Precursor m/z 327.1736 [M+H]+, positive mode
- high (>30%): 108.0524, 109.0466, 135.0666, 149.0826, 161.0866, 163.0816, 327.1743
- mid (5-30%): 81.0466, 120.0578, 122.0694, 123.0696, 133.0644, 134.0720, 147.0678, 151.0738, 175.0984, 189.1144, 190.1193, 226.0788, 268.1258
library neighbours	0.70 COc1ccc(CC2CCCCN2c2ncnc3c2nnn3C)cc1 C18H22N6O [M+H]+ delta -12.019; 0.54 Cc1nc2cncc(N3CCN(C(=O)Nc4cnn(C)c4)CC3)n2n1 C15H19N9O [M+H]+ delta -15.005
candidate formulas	C14H20F2N6O (-1.0 ppm), C11H27ClN6OS (+2.3 ppm), C17H19FN6 (+2.5 ppm), C17H27O4P (+5.0 ppm), C18H24F2O3 (-9.3 ppm); 38 CHNOPSFCl formulas within 10 ppm
formula	C17H19FN6
fragments	163.0816 C10H10FN+, 151.0738 C5H7N6+, 109.0466 C7H6F+
smiles	Cn1nnc2c(N3CCCCC3Cc3ccccc3F)ncnc21
instrument	Bruker timsTOF Pro 2
collision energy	40 eV
ccs	170.2
